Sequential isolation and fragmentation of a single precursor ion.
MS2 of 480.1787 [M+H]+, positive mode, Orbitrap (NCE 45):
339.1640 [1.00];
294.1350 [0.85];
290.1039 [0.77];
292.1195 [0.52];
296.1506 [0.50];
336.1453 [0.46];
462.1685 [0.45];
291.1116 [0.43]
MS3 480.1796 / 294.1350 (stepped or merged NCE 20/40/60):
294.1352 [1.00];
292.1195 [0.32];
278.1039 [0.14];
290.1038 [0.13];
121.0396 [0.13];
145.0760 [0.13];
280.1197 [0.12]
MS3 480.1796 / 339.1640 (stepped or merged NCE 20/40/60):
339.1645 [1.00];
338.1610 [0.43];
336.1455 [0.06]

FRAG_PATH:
C25H27ClN5O3+, minus C9H11ClO2 gives C16H16N5O+
1. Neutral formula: C25H26ClN5O3
2. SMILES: Cc1cc(N2CCOCC2)cc2[nH]c(-c3c(NCC(O)c4cccc(Cl)c4)cc[nH]c3=O)nc12
